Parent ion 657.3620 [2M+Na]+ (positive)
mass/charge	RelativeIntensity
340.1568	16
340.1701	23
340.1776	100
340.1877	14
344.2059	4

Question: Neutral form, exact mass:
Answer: 317.1852
Question: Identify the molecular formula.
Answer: C16H23N5O2
Question: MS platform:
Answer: Bruker timsTOF Pro 2
Question: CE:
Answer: 40 eV
Question: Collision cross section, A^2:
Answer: 267.6
